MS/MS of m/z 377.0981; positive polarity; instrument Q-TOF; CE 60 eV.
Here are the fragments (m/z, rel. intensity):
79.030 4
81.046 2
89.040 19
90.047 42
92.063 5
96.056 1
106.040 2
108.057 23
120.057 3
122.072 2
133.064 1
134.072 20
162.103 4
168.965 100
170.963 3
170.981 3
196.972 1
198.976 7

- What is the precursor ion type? [M+H]+
- Molecular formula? C17H21BrN4O
- Propose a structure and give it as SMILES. COc1ccc(Br)cc1CNC1CCN(c2ncccn2)CC1
